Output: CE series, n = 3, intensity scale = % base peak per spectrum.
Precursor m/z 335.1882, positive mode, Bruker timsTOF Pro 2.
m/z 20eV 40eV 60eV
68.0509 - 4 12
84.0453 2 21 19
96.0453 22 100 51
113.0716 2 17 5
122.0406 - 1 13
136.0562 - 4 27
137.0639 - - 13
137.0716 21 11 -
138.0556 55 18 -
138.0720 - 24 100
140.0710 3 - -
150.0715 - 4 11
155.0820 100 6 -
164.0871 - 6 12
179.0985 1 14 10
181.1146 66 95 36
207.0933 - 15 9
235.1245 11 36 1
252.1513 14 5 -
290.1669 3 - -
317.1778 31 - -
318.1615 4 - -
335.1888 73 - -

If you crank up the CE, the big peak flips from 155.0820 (C7H11N2O2+) to 138.0720 (C8H9FN+).
- Adduct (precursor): [M+H]+
- Assign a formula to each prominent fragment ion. 317.1778 C17H22FN4O+, 252.1513 C13H19FN3O+, 235.1245 C13H16FN2O+, 207.0933 C11H12FN2O+, 181.1146 C10H14FN2+, 179.0985 C10H12FN2+, 164.0871 C10H11FN+, 155.0820 C7H11N2O2+
- Proposed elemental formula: C17H23FN4O2
- Identify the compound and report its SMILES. NC1(C(=O)NCCC(=O)N2CCN(c3ccc(F)cc3)CC2)CC1
